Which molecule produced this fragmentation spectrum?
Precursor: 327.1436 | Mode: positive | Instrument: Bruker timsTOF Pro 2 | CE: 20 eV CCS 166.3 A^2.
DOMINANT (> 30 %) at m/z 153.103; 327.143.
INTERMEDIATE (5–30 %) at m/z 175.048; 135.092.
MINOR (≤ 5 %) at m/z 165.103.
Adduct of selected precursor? [M+H]+. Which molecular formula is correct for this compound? C15H17F3N4O. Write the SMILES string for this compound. FC(F)(F)c1cccnc1NCC1CCCOC1c1ccn[nH]1.
